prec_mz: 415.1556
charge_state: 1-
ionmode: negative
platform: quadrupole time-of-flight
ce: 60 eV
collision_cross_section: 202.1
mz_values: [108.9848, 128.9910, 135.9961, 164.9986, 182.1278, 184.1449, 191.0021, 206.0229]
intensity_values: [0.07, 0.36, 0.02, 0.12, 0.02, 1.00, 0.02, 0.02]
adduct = [M+HCOO]-
formula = C17H24ClFN4O2
name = N-[(4-chloro-2-fluorophenyl)methyl]-4-{[(propan-2-yl)carbamoyl]methyl}piperazine-1-carboxamide
smiles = C(=O)(NCc1ccc(Cl)cc1F)N1CCN(CC(=O)NC(C)C)CC1
